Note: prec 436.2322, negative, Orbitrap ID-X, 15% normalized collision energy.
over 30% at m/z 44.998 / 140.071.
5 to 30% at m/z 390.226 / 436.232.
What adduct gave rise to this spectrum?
[M+HCOO]-
Anyone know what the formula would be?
C22H33NO5
Neutral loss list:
CH2O2 (formic acid from the adduct) to 390.226
Which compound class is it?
Organoheterocyclic compounds > Naphthofurans
Natural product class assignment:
Terpenoids > Sesquiterpenoids > Drimane sesquiterpenoids
Functional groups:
ester; lactone; amide
Proposed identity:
Berkedrimane A
Structure, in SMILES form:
CC(=O)NC(C(=O)OC1CCC(C)(C)C2CC=C3C(=O)OCC3C12C)C(C)C
